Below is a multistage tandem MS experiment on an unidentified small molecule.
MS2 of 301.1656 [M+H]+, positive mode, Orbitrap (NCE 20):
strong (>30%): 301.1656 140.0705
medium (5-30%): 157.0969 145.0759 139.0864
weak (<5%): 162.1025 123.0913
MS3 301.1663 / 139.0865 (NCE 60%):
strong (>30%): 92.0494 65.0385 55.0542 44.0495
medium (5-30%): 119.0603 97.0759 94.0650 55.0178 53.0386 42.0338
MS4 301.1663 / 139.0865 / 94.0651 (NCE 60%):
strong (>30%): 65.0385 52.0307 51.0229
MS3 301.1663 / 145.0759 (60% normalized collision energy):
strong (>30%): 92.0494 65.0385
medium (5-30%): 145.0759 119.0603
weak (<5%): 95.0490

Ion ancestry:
C16H21N4O2+, minus C9H10N2O gives C7H11N2O+, minus CH3NO gives C6H8N+
C16H21N4O2+, minus C7H12N2O2 gives C9H9N2+
Q: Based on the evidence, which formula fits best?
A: C16H20N4O2
Q: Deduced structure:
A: C1CC(C(=O)NC(C)c2nc3ccccc3[nH]2)CC(=O)N1C
